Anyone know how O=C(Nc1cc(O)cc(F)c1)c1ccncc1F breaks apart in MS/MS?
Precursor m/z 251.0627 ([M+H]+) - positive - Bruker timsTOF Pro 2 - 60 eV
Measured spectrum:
strong (>30%): 78.035 97.032 98.040
medium (5-30%): 70.022 71.030 76.020 83.030 96.025 101.039 128.050 155.061 158.040
weak (<5%): 69.015 99.025 106.030 111.024 126.034 129.047 129.055 203.060
CCS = 161.0
